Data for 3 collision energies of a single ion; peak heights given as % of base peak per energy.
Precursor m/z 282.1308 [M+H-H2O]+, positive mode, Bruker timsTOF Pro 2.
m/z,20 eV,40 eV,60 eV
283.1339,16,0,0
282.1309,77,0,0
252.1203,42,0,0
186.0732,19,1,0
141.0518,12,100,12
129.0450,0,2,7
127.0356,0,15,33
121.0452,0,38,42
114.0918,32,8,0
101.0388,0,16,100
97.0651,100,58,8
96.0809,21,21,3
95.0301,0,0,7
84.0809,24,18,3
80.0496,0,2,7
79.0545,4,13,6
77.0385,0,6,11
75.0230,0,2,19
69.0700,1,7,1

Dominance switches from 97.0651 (C6H9O+) to 101.0388 (C8H5+) across the collision energy range.
FORMULA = C15H19F2NO3
SMILES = O=C(CCc1cc(F)ccc1F)NCC1(O)CCOCC1
